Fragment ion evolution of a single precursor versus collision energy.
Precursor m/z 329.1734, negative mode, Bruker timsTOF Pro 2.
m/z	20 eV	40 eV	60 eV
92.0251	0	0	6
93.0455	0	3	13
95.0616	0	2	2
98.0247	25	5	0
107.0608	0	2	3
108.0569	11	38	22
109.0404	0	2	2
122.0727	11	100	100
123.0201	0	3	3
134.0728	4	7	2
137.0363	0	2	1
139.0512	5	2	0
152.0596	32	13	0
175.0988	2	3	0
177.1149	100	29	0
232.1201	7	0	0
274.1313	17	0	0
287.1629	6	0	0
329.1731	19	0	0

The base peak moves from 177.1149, C9H13N4-, at the lowest energy to 122.0727, C6H8N3-, at the highest.
Which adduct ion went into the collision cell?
[M-H]-
Which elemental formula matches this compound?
C16H22N6O2
Predicted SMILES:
c1cnc(C)nc1N1CCN(C(=O)Nc2c(CC)noc2C)CC1
